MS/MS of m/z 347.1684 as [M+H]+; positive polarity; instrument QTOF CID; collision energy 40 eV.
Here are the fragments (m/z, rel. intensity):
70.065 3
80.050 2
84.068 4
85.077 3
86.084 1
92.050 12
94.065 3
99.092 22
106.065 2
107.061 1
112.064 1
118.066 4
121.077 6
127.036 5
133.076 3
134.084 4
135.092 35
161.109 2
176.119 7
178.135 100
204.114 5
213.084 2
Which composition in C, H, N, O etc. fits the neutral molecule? C18H20F2N4O. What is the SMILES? O=C(NCc1cc(F)ccc1F)N1CCN(Cc2ccccn2)CC1.
